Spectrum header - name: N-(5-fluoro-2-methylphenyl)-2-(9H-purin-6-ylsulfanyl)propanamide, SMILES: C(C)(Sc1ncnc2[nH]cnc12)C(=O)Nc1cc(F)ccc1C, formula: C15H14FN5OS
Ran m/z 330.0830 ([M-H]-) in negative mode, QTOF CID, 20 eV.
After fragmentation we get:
+++ >30%: [205.019	242.085	330.083]
++ 5-30%: [151.008]
+ <5%: [124.057	179.040]
